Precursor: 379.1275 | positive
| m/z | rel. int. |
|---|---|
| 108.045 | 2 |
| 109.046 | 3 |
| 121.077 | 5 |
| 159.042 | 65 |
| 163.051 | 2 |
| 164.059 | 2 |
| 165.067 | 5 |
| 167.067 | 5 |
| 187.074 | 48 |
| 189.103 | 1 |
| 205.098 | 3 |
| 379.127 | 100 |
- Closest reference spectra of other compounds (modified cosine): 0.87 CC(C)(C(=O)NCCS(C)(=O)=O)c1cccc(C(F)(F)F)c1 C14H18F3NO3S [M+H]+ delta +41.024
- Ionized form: [M+H]+
- Neutral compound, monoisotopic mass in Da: 378.1191
- Which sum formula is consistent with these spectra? C19H17F3N2O3
- Which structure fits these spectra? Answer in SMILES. Cn1c(=O)oc2cc(NC(=O)C(C)(C)c3cccc(C(F)(F)F)c3)ccc21
- Identity: 2-methyl-N-(3-methyl-2-oxo-2,3-dihydro-1,3-benzoxazol-6-yl)-2-[3-(trifluoromethyl)phenyl]propanamide
- MS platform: Bruker timsTOF Pro 2
- Which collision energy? stepped 20/40/60 eV
- Collision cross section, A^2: 192.0
